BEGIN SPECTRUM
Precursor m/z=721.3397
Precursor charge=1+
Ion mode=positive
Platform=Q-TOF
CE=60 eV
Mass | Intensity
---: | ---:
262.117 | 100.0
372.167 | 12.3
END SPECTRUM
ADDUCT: [2M+Na]+
FORMULA: C16H23N5O4
FRAGMENTS: 262.117 C11H17N3NaO3+
GROUPS: amide; lactam; tertiary amine; piperazine; morpholine
SMILES: N1(CC(=O)N2CCN(C)C(c3nc(C4CC4)no3)C2)CCOCC1=O
